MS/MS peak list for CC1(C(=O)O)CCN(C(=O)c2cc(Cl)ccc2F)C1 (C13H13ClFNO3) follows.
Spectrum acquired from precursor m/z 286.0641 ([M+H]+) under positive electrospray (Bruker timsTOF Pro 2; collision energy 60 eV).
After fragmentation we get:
• 156.9895|506
• 128.9909|999
• 108.9848|341
• 94.0223|40
• 93.0145|37
• 74.0164|60
CCS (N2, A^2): 160.0
